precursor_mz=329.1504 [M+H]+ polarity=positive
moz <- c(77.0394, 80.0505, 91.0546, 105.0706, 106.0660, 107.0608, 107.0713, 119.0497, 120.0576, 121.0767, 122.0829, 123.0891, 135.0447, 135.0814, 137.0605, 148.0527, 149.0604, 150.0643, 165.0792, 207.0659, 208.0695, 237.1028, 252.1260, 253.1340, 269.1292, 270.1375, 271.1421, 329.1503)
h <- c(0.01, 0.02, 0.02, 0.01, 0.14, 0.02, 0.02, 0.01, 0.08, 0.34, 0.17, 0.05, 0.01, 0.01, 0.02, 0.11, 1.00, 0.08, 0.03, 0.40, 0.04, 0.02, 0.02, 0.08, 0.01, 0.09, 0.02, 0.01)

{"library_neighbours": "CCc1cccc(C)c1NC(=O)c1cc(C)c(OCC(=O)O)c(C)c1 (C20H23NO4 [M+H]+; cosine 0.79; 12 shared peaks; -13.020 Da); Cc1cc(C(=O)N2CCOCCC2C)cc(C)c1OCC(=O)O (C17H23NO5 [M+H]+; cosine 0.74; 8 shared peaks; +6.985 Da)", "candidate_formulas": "C18H20N2O4 (+2.5 ppm), C15H24ClF3O2 (+4.4 ppm), C13H26FO6P (-6.0 ppm); 51 CHNOPSFCl formulas within 10 ppm", "formula": "C18H20N2O4", "precursor_ion": "C18H21N2O4+", "smiles": "Cc1cc(C(=O)NC(C)c2cccnc2)cc(C)c1OCC(=O)O", "instrument": "Bruker timsTOF Pro 2", "collision_energy": "40 eV", "ccs": "189.7"}
